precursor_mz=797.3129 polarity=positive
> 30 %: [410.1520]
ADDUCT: [2M+Na]+
NEUTRAL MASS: 387.1617
FORMULA: C20H25N3O3S
INSTRUMENT: Bruker timsTOF Pro 2
COLLISION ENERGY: 60 eV
CCS: 267.5
